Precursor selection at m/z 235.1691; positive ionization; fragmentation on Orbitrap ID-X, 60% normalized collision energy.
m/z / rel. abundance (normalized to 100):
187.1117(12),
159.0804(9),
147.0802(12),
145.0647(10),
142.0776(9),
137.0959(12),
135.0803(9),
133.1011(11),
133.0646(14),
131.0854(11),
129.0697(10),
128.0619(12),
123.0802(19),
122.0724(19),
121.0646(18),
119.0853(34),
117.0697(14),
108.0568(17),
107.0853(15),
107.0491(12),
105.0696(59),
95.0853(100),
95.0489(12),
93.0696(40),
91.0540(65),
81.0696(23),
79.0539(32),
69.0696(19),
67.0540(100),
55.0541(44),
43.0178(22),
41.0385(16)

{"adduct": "[M+H]+", "formula": "C15H22O2", "smiles": "CC(C)=C1CC2(C)C(=CC1=O)CCC(O)C2C", "name": "Isopetasol"}
